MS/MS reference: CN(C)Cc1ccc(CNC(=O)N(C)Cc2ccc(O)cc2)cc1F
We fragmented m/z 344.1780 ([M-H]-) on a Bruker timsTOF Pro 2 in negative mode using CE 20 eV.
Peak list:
152.0887 11
181.1116 2
238.1360 100
Ion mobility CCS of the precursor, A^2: 182.2
